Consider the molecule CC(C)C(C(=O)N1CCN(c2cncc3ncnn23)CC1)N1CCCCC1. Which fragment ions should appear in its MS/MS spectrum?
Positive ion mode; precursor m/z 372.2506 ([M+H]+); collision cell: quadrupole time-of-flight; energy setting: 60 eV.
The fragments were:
140.144:100[C9H18N+] 110.097:15[C7H12N+] 84.081:13[C5H10N+] 125.120:9[C8H15N+]
Collision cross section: 192.3
